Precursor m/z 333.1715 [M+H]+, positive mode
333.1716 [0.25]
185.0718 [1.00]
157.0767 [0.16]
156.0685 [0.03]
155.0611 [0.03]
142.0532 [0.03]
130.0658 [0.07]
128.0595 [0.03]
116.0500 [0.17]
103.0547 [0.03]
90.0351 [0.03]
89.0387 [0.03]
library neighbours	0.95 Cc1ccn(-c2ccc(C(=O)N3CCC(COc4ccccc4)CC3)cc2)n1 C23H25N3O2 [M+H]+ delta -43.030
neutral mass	332.1637
formula	C20H20N4O
fragments	185.0718 C11H9N2O+; 157.0767 C10H9N2+; 156.0685 C10H8N2+; 130.0658 C9H8N+; 116.0500 C8H6N+; 89.0387 C7H5+
smiles	Cc1ccnn1-c1ccc(C(=O)N2CCCC2c2ccccn2)cc1
name	2-{1-[4-(5-methyl-1H-pyrazol-1-yl)benzoyl]pyrrolidin-2-yl}pyridine
instrument	Bruker timsTOF Pro 2
collision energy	20/40/60 eV combined
ccs	186.1
